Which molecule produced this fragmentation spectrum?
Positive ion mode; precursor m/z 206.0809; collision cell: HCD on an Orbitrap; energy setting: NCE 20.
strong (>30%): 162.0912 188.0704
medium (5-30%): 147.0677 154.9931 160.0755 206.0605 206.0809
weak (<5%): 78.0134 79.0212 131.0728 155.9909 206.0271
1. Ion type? [M+H]+
2. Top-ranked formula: C11H11NO3
3. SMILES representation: c12cc(OC)ccc1[nH]c(C)c2C(=O)O
4. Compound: 5-Methoxy-2-methyl-1H-indole-3-carboxylic acid
